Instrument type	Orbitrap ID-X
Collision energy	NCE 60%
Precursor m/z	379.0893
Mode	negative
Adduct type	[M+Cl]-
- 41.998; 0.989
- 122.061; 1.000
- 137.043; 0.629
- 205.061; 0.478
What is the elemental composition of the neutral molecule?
C18H20N2O3S
What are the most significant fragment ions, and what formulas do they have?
137.043 C8H9S-, 122.061 C7H8NO-, 41.998 CNO-
SMILES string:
COc1cccc(NC(=O)CNC(=O)c2cc3c(s2)CCCC3)c1
